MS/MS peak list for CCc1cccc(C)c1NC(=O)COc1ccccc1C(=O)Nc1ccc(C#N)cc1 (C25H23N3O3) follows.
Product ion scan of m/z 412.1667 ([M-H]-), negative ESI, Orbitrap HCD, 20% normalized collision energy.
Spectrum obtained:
#1 117.0450,105 <C7H5N2->
#2 133.0284,237
#3 237.0651,1000 <C14H9N2O2->
#4 254.1168,26 <C16H16NO2->
#5 268.1323,26 <C17H18NO2->
#6 294.1114,25 <C18H16NO3->
#7 412.1643,50 <C25H22N3O3->
